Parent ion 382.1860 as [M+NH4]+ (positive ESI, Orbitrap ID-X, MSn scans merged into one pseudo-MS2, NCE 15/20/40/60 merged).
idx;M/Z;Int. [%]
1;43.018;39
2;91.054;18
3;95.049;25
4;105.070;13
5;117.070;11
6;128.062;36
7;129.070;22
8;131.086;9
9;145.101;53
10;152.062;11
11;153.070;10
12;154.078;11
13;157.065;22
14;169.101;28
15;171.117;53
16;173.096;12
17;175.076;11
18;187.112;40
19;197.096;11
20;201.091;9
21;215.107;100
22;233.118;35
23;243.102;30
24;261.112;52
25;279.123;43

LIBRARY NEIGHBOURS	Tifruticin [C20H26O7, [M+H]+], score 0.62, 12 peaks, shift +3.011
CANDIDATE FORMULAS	C19H24O7 (-0.1 ppm), C13H17FN10O2 (+0.5 ppm), C17H26F2O4S (+0.5 ppm), C20H23ClF2N2 (+1.1 ppm), C11H27F2N4O3PS (+3.3 ppm); 44 CHNOPSFCl formulas within 5 ppm
FORMULA	C19H24O7
CLASS	Prenol lipids / Terpene lactones
SMILES	C1(C)(O)CC(OC(=O)C(=C)C)C2C(=C)C(=O)OC2C=C(C)C(O)CC1=O
